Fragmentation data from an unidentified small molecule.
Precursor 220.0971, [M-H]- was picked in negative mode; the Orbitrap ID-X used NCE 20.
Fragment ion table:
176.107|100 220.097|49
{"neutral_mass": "221.1052", "precursor_ion": "C12H14NO3-", "fragments": "176.107 C11H14NO-", "neutral_losses": "CO2 (carbon dioxide) to 176.107", "formula": "C12H15NO3", "rdbe": "6", "groups": "carboxylic acid, amide, benzene ring", "name": "4-(tert-butylcarbamoyl)benzoic acid", "smiles": "CC(C)(C)NC(=O)c1ccc(C(=O)O)cc1"}
